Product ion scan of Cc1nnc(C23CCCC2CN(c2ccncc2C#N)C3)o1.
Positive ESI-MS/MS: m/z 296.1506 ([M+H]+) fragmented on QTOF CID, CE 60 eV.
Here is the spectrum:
|mz|RA|
|:---|:---|
|132.0560|100|
|120.0562|67|
|105.0451|39|
|104.0375|39|
|91.0547|20|
|77.0388|19|
|93.0450|15|
|78.0353|13|
|79.0419|10|
|146.0354|9|
|92.0374|9|
Collision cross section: 175.1
